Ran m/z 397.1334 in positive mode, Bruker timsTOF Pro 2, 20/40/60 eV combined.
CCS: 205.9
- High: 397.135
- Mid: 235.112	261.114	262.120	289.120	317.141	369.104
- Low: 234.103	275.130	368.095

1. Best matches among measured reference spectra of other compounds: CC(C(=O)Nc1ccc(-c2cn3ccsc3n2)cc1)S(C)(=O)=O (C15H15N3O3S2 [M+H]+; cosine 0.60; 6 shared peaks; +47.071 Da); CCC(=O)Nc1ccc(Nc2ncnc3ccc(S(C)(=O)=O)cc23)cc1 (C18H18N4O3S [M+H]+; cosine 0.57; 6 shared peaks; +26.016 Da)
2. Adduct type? [M+H]+
3. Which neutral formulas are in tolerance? C20H20N4O3S (+1.3 ppm), C20H20F4N2S (-5.6 ppm), C16H26ClFN2O4S (-6.2 ppm), C16H23ClF6O2 (-7.5 ppm), C13H27Cl2FN2O6 (+7.8 ppm); 167 CHNOPSFCl formulas within 10 ppm
4. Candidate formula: C20H20N4O3S
5. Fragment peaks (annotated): 369.104 C18H17N4O3S+, 317.141 C19H17N4O+, 275.130 C17H15N4+, 261.114 C16H13N4+
6. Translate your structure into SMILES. c12cc(S(C)(=O)=O)ccc1ncnc2Nc1ccc2c(c1)CCC(=O)N2CC
7. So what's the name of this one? 1-ethyl-6-[(6-methanesulfonylquinazolin-4-yl)amino]-1,2,3,4-tetrahydroquinolin-2-one
